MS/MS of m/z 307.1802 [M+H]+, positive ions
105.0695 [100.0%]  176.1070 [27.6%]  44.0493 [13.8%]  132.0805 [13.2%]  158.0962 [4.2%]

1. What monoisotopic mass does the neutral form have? 306.1732
2. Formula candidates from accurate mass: C20H22N2O (-0.9 ppm), C12H26N4O3S (+1.2 ppm), C12H24ClFN6 (-1.9 ppm), C17H23FN2O2 (-4.7 ppm); 9 CHNOPSFCl formulas within 5 ppm
3. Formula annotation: C20H22N2O
4. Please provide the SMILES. Cc1cccc(CC(=O)NCCn2c(C)cc3ccccc32)c1
5. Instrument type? Orbitrap ID-X
6. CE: NCE 60%
